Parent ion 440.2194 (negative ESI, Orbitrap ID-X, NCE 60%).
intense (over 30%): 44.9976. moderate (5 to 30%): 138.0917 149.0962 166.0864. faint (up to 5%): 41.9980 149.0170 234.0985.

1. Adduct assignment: [M+HCOO]-
2. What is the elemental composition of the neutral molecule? C23H29N3O3
3. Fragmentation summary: 41.9980 CNO-
4. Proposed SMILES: O=C(NC1CCCC1)C1CC(=O)N(c2ccc3c(c2)CCN3C(=O)C2CCC2)C1
